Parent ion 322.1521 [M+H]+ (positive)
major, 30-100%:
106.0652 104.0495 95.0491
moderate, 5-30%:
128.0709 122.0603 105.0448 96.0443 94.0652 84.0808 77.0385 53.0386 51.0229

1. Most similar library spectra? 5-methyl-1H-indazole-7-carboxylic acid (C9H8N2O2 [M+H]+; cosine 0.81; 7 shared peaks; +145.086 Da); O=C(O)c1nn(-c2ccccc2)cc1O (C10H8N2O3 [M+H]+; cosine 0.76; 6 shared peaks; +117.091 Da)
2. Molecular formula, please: C14H19N5O4
3. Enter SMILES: c1(COC(=O)NCCCCC(N)C(=O)O)ccccc1N=[N+]=[N-]
4. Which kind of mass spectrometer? Orbitrap ID-X
5. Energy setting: NCE 15/20/60 merged
